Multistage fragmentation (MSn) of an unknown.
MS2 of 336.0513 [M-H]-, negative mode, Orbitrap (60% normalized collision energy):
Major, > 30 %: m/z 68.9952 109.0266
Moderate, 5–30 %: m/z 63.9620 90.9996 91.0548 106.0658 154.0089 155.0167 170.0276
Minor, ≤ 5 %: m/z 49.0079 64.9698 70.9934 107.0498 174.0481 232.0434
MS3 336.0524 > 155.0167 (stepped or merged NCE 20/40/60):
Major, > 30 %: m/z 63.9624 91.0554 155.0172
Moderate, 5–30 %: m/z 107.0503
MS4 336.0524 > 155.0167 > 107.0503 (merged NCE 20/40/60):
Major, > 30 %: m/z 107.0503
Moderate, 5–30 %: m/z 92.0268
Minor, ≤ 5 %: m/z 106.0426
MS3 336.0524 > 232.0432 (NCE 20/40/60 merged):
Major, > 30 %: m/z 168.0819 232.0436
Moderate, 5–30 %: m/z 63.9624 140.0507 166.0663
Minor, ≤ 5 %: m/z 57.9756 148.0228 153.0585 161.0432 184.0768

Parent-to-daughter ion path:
C13H13F3NO4S- -(C6H6F3NO2)-> C7H7O2S- -(OS)-> C7H7O-
formula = C13H14F3NO4S
smiles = Cc1cccc(S(=O)(=O)N2CCC(C(=O)O)(C(F)(F)F)C2)c1
